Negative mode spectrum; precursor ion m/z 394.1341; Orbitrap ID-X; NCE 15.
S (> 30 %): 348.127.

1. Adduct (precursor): [M+HCOO]-
2. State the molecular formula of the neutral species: C19H19N5S
3. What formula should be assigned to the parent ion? C20H20N5O2S-
4. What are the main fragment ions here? 348.127 C19H18N5S-
5. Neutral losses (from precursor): CH2O2 (formic acid from the adduct) to 348.127
6. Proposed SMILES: CN(C)C(CNc1ncnc2cnccc12)c1csc2ccccc12
